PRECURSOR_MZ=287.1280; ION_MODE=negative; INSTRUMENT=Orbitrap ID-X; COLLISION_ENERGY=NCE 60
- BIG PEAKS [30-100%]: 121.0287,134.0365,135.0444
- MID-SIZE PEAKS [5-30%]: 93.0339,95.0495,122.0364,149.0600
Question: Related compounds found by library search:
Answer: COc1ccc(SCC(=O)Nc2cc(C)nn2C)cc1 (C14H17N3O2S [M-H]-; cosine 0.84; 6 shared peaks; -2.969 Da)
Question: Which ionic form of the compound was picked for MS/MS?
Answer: [M-H]-
Question: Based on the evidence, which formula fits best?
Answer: C17H20O4
Question: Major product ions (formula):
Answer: 149.0600 C9H9O2-; 135.0444 C8H7O2-; 134.0365 C8H6O2-; 122.0364 C7H6O2-; 121.0287 C7H5O2-; 95.0495 C6H7O-; 93.0339 C6H5O-
Question: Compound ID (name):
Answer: (R)-3-(3-(3,4-DIMETHOXYPHENYL)-1-HYDROXYPROPYL)PHENOL
Question: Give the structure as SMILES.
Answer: COc1ccc(CCC(O)c2cccc(O)c2)cc1OC
